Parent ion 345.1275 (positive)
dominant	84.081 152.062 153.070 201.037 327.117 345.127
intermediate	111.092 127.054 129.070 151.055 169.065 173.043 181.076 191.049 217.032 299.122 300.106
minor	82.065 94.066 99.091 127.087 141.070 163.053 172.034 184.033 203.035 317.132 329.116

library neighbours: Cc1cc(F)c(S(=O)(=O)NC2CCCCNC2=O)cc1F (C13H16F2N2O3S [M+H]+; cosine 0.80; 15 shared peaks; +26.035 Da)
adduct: [M+H]+
neutral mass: 344.1195
formula: C18H20N2O3S
fragments: 327.117 C18H19N2O2S+, 201.037 C12H9OS+, 153.070 C12H9+, 152.062 C12H8+, 84.081 C5H10N+
neutral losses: H2O (water) to 327.117
smiles: O=C1NCCCCC1NS(=O)(=O)c1ccc(-c2ccccc2)cc1
instrument: Bruker timsTOF Pro 2
collision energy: 20/40/60 eV combined
ccs: 185.6
